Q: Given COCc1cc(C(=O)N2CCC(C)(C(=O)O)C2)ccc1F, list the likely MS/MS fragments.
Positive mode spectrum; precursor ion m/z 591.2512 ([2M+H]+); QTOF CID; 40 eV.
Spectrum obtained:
296.129 999 C15H19FNO4+
167.050 504 C9H8FO2+
84.079 85 C5H10N+
73.045 78
CCS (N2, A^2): 225.2
